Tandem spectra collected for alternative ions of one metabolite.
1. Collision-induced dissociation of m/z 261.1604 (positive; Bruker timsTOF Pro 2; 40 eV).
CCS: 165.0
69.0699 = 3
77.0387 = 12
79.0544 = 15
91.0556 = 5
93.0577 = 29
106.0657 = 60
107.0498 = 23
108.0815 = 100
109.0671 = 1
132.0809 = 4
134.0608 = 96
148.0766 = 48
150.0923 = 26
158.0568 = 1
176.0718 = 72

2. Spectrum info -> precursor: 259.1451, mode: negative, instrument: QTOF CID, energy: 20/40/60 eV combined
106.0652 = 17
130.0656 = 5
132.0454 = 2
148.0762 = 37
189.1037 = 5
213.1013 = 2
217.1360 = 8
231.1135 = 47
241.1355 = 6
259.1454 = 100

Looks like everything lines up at 260.1531 from 261.1604 as [M+H]+, 260.1524 from 259.1451 as [M-H]- neutral.
FORMULA	C15H20N2O2
FRAGMENTS	from the [M-H]- precursor, 241.1355 C15H17N2O-; 231.1135 C13H15N2O2-; 217.1360 C13H17N2O-; 148.0762 C9H10NO-; 106.0652 C7H8N-
SMILES	CC(=O)Nc1cccc(C(=O)NC2(C)CCC2)c1C
NAME	3-acetamido-2-methyl-N-(1-methylcyclobutyl)benzamide
